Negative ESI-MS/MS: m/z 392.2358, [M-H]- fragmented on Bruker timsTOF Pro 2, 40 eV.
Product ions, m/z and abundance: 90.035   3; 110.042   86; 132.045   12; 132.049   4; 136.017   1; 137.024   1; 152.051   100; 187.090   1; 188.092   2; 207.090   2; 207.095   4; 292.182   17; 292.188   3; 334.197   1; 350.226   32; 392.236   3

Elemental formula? C21H32FN3O3. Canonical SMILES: CCC1CN(C(=O)c2cc(NC(C)=O)ccc2F)C(CC)CN1CC(C)(C)O. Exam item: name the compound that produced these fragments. N-{3-[2,5-diethyl-4-(2-hydroxy-2-methylpropyl)piperazine-1-carbonyl]-4-fluorophenyl}acetamide.
